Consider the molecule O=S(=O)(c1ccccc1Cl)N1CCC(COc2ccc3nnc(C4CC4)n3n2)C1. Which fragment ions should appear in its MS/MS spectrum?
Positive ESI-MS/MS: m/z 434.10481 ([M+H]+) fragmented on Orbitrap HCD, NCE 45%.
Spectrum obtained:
LARGE (over 30%): 174.96150	177.07706	203.98807	258.03503
MEDIUM (5 to 30%): 82.06494	139.00562	351.03101	434.10455
SMALL (up to 5%): 54.03372	83.07272	110.03470	176.06935
